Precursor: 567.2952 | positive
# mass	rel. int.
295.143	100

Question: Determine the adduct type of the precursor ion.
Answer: [2M+Na]+
Question: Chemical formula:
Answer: C16H20N2O2
Question: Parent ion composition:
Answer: C32H40N4NaO4+
Question: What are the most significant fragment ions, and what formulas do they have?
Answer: 295.143 C16H20N2NaO2+
Question: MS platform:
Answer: Bruker timsTOF Pro 2
Question: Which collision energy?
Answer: 40 eV
Question: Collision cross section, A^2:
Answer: 240.7
